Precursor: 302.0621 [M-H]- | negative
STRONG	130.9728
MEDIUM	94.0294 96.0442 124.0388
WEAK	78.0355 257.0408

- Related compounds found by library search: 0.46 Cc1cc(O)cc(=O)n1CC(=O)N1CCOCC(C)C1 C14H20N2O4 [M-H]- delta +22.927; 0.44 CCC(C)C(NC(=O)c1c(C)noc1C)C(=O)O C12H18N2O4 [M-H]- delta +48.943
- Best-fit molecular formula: C13H18ClNO3S
- Which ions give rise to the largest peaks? 130.9728 C5H4ClS-, 124.0388 C6H6NO2-, 96.0442 C5H6NO-, 94.0294 C5H4NO-
- Best-matching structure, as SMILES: CCOC1CC(O)(CNC(=O)c2scc(C)c2Cl)C1
- Instrument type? Bruker timsTOF Pro 2
- Which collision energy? 40 eV
- CCS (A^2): 173.8
